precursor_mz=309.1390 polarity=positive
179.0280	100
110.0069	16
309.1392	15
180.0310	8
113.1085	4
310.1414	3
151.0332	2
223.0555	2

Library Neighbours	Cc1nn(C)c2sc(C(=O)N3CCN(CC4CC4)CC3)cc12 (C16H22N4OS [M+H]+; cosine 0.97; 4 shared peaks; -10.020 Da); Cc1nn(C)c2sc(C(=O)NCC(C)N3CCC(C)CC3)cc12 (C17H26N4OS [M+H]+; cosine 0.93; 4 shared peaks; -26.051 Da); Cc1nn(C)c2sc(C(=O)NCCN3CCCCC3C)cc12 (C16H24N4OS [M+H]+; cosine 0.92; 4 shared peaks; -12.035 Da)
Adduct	[M+H]+
Formula	C14H20N4O2S
Precursor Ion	C14H21N4O2S+
Fragments	179.0280 C8H7N2OS+; 113.1085 C6H13N2+
Groups	amide; alcohol; tertiary amine; piperazine; thiophene; pyrazole
Smiles	Cc1nn(C)c2sc(C(=O)N3CCN(CCO)CC3)cc12
Instrument	Bruker timsTOF Pro 2
Collision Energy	20/40/60 eV combined
Ccs	180.0
